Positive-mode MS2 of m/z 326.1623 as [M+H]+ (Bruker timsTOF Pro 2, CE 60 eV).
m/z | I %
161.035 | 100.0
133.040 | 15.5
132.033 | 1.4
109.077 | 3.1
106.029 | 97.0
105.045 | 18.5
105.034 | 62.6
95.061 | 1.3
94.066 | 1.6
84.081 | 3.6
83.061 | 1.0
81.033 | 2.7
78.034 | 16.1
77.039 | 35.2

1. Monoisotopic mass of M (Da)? 325.1539
2. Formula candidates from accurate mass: C15H24N3O3P (-1.6 ppm), C17H19N5O2 (+3.5 ppm), C13H25ClFN3O3 (-5.6 ppm), C14H20F5N3 (-8.4 ppm); 29 CHNOPSFCl formulas within 10 ppm
3. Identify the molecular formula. C17H19N5O2
4. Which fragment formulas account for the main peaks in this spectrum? 161.035 C8H5N2O2+, 105.045 C6H5N2+, 78.034 C5H4N+
5. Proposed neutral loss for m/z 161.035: C9H15N3
6. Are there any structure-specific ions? 84.081 = tetrahydropyridinium (piperidine type)
7. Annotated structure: Cc1n[nH]cc1C1CCN(C(=O)c2cc(-c3ccco3)[nH]n2)CC1
